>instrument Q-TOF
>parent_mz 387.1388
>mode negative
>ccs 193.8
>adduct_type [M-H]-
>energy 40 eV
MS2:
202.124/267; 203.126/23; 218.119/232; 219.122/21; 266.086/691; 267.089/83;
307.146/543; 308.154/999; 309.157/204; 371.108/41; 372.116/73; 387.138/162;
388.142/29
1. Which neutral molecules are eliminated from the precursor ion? CH3 (a methyl radical) to 372.116
2. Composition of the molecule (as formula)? C20H24N2O4S
3. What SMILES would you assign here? COc1ccccc1NS(=O)(=O)c1ccc(C(=O)N2CCCCCC2)cc1
